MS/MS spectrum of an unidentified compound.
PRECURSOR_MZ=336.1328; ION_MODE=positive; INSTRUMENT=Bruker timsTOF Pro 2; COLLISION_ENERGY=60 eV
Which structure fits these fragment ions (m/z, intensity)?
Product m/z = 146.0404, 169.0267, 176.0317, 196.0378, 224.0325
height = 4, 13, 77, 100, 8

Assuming [M+H]+, what neutral mass results? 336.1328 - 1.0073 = 335.1255 Da.
10 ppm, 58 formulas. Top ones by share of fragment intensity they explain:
C12H14FN9O2 +0.2 ppm, 100%
C13H18N7O2P -1.3 ppm, 100%
C11H21N5O5S -2.4 ppm, 100%
C17H16F3N3O +2.9 ppm, 100%
Candidates C17H16F3N3O and C12H14FN9O2 explain the spectrum equally; C17H16F3N3O is correct (+2.9 ppm, RDBE 10).
Fragment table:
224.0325 C11H5F3NO+, loss of C6H12N2
196.0378 C10H5F3N+, loss of C7H12N2O
Annotation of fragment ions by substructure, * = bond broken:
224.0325 *C(=O)c1cnc2ccccc2c1C(F)(F)F
196.0378 *c1cnc2ccccc2c1C(F)(F)F
All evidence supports C17H16F3N3O with the connectivity O=C(c1cnc2ccccc2c1C(F)(F)F)N1CCC2CNCC21.
